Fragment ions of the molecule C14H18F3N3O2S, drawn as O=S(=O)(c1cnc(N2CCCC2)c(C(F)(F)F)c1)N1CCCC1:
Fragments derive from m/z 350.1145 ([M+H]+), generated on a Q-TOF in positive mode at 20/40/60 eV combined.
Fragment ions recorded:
Strong, >30%	350.1162
Medium, 5-30%	128.0317; 155.0429; 175.0501; 188.0677; 197.0893; 216.0878; 217.0955; 233.0904; 281.0575
Weak, <5%	174.0413; 308.0683
